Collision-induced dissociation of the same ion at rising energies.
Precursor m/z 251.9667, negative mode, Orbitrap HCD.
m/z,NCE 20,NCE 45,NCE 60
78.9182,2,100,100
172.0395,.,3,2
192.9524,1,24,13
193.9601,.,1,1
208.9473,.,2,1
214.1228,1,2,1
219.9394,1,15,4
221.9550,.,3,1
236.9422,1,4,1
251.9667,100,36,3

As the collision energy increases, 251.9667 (C10H7BrNO2-) gives way to 78.9182 (Br-) as the dominant ion.
{"adduct": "[M-H]-", "fragments": "219.9394 C9H3BrNO-; 192.9524 C8H4BrN-; 78.9182 Br-", "formula": "C10H8BrNO2", "name": "Methyl 6-bromo-1H-indole-3-carboxylate", "smiles": "COC(=O)c1c[nH]c2cc(Br)ccc12"}
